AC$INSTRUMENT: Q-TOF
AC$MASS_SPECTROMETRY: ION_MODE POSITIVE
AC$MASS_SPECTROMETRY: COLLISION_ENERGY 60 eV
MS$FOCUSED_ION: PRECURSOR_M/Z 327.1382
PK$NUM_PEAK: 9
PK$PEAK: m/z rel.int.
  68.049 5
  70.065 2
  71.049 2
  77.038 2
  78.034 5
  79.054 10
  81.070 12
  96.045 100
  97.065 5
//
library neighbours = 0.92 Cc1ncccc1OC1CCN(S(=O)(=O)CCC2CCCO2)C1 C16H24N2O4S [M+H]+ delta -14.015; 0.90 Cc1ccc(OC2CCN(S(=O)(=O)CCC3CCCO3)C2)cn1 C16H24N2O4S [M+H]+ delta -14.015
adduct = [M+H]+
formula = C15H22N2O4S
fragments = 97.065 C6H9O+, 96.045 C5H6NO+, 81.070 C6H9+, 79.054 C6H7+, 68.049 C4H6N+
groups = sulfonamide, pyridine, pyrrolidine
smiles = O=S(=O)(CCC1CCCO1)N1CCC(Oc2cccnc2)C1
